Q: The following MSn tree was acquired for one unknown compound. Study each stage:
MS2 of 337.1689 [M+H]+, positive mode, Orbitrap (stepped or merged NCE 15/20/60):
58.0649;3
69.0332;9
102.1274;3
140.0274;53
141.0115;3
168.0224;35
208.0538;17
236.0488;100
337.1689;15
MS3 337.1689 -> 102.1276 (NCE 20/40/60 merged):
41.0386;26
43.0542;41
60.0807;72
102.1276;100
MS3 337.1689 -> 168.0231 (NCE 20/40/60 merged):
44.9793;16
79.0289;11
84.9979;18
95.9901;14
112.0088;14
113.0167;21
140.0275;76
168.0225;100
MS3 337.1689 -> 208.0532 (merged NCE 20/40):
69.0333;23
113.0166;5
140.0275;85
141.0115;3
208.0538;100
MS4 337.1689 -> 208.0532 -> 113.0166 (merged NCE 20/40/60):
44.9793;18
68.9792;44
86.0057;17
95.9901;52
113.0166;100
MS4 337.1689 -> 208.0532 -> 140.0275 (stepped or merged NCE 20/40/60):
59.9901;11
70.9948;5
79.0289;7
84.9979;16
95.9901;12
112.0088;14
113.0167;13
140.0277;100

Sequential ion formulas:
C16H25N4O2S+ -(C10H9N3O2S)-> C6H16N+
C16H25N4O2S+ -(C10H19NO)-> C6H6N3OS+
C16H25N4O2S+ -(C7H15NO)-> C9H10N3OS+ -(C5H5NO)-> C4H5N2S+
C16H25N4O2S+ -(C7H15NO)-> C9H10N3OS+ -(C4H4O)-> C5H6N3S+
What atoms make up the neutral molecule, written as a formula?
C16H24N4O2S
SMILES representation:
CC(C)N(C(=O)CSc1ccc(NC(=O)C2CC2)nn1)C(C)C
